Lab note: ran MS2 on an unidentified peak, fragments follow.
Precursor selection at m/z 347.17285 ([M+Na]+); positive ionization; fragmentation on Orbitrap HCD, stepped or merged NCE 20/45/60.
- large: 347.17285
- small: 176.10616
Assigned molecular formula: C20H24N2O2. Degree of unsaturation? 10. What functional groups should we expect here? amide, benzene ring. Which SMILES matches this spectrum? CCC(=O)N(CCN(C(=O)CC)c1ccccc1)c1ccccc1. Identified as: N-phenyl-N-[2-(propionylanilino)ethyl]propanamide.
